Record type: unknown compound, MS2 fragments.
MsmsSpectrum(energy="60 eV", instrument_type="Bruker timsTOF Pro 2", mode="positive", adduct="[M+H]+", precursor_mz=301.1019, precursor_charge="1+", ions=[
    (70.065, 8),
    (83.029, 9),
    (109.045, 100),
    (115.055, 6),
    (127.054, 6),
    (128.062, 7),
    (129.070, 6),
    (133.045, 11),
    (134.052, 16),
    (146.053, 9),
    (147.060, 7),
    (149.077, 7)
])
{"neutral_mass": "300.0944", "precursor_ion": "C13H18FN2O3S+", "fragments": "149.077 C10H10F+; 147.060 C10H8F+; 146.053 C10H7F+; 134.052 C9H7F+; 133.045 C9H6F+; 128.062 C10H8+; 109.045 C7H6F+; 70.065 C4H8N+", "diagnostic_ions": "109.045 = fluorobenzyl, 70.065 = pyrrolinium (proline/pyrrolidine immonium)", "formula": "C13H17FN2O3S", "rdbe": "6", "groups": "amide, sulfonamide, benzene ring, pyrrolidine, aryl fluoride", "smiles": "CNS(=O)(=O)CC(=O)N1CCCC1c1cccc(F)c1", "name": "2-[2-(3-fluorophenyl)pyrrolidin-1-yl]-N-methyl-2-oxoethane-1-sulfonamide"}
